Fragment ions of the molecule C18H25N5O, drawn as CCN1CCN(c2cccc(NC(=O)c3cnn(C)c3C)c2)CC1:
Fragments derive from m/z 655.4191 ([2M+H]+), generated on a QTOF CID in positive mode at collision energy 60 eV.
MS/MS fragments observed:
strong (>30%): 328.215 [C18H26N5O+]
medium (5-30%): 123.052 237.114 [C14H13N4+] 248.176
CCS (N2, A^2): 258.4
